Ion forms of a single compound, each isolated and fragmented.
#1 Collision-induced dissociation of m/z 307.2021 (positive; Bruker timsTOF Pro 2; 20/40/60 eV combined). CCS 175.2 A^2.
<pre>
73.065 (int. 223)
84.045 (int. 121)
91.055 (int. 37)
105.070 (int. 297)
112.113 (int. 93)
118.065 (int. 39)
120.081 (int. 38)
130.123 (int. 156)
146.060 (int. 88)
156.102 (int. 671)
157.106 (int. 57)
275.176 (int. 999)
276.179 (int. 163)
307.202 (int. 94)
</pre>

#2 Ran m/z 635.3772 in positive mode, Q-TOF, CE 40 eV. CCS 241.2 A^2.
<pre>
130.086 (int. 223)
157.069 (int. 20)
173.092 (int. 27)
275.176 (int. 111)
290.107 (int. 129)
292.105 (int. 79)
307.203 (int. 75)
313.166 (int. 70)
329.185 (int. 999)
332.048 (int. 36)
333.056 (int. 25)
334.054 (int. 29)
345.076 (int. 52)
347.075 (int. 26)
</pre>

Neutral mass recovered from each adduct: 306.1948 from 307.2021 as [M+H]+; 306.1940 from 635.3772 as [2M+Na]+.
formula	C17H26N2O3
fragments	from the [2M+Na]+ precursor, 329.185 C17H26N2NaO3+, 275.176 C16H23N2O2+, 130.086 C6H12NO2+
smiles	COCc1ccccc1CNC(=O)N1CC(C)OC(C)(C)C1
name	N-{[2-(methoxymethyl)phenyl]methyl}-2,2,6-trimethylmorpholine-4-carboxamide
